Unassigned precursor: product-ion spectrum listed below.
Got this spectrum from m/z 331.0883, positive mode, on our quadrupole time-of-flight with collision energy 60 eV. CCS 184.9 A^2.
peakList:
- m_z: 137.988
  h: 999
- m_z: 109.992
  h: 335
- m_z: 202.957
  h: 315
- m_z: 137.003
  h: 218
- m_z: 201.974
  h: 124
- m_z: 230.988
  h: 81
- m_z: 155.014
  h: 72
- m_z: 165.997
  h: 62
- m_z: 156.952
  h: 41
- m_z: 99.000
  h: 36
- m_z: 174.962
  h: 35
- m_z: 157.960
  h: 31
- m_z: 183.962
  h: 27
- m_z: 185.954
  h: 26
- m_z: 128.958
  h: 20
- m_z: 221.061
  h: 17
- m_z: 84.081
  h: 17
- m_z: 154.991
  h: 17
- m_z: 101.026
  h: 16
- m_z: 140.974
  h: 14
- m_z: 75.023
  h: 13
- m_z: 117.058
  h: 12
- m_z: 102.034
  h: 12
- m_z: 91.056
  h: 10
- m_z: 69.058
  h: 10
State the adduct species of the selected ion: [M+H]+
Which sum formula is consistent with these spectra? C14H19ClN2O3S
SMILES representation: c1c(S(=O)(=O)CC)ccc(Cl)c1C(=O)NC(CN)C1CC1
